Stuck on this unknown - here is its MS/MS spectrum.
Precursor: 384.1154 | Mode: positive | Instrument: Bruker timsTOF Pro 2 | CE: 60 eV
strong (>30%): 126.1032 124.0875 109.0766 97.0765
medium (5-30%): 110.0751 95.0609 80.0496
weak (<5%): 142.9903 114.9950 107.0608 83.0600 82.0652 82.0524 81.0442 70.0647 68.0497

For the [M+H]+ case the neutral comes to 384.1154 - 1.0073 = 383.1081 Da.
Within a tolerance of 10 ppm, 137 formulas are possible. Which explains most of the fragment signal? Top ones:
C18H17F4N3S +0.5 ppm, 100%
C10H22ClN9OS2 +1.0 ppm, 100%
C15H21N5O3S2 -1.2 ppm, 100%
C17H22ClN3O3S +2.8 ppm, 100%
Product-ion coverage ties C17H22ClN3O3S with C18H17F4N3S; formula assigned as C17H22ClN3O3S (+2.8 ppm, RDBE 8).
The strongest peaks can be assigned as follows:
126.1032 C6H12N3+, loss of C11H11ClO3S
124.0875 C6H10N3+, loss of C11H13ClO3S
109.0766 C6H9N2+, loss of C11H14ClNO3S
97.0765 C5H9N2+, loss of C12H14ClNO3S
95.0609 C5H7N2+, loss of C12H16ClNO3S
Output: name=5-chloro-2-(cyclobutylmethoxy)-N-[(1,3-dimethyl-1H-pyrazol-5-yl)methyl]benzene-1-sulfonamide; formula=C17H22ClN3O3S; smiles=N(Cc1cc(C)nn1C)S(=O)(=O)c1cc(Cl)ccc1OCC1CCC1
